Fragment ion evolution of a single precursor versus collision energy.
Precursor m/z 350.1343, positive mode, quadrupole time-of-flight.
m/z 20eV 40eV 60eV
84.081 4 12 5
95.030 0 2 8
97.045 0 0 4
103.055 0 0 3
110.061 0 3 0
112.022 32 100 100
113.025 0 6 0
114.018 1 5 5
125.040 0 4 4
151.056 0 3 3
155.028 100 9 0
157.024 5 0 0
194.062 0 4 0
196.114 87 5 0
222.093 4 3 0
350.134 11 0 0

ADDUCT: [M+H]+
FRAGMENTS: 196.114 C11H15FNO+, 112.022 C5H6NS+, 84.081 C5H10N+
FORMULA: C17H20FN3O2S
NAME: 4-(4-fluorophenoxy)-N-[1-(1,3-thiazol-2-yl)ethyl]piperidine-1-carboxamide
SMILES: C(C)(NC(=O)N1CCC(Oc2ccc(F)cc2)CC1)c1nccs1
